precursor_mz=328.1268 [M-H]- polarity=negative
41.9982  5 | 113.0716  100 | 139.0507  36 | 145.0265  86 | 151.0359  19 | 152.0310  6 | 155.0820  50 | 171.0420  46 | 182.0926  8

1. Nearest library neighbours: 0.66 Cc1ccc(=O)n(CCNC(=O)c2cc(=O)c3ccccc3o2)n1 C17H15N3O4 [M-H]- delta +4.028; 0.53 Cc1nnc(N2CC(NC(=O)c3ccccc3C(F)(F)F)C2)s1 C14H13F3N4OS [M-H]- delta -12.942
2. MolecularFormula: C15H18F3N3O2
3. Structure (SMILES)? NC(CC(=O)NCC(=O)NC1CC1)Cc1cc(F)c(F)cc1F
4. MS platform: Orbitrap ID-X
5. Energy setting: NCE 30%
